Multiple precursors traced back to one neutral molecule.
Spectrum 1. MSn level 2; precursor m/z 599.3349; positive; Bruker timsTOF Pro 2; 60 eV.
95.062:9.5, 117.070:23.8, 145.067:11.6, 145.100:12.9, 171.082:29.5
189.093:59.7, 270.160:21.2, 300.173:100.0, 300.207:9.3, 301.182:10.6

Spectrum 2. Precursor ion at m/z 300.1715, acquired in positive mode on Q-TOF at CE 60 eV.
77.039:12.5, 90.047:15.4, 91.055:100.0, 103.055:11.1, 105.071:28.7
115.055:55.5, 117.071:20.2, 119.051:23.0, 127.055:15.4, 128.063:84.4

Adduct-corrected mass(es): 299.1638 from 599.3349 as [2M+H]+; 299.1642 from 300.1715 as [M+H]+.
Formula: C17H21N3O2
Fragments: from the [M+H]+ precursor, 128.063 C10H8+; 119.051 C8H7O+; 115.055 C9H7+; 105.071 C8H9+; 91.055 C7H7+
Smiles: Cc1n[nH]c(C)c1NC(=O)c1cccc(C2CCCOC2)c1
